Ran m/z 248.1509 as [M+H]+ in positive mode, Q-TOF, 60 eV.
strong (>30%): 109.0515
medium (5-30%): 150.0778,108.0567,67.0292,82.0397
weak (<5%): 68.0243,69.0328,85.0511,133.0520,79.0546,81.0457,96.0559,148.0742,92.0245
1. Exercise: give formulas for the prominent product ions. 150.0778 C6H8N5+
2. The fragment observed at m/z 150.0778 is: C6H8N5+
3. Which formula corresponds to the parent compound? C12H17N5O
4. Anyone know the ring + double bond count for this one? 7
5. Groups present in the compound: aniline nitrogen; pyrimidine
6. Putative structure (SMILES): Cc1cc(NC(C)C2CCCO2)n2ncnc2n1
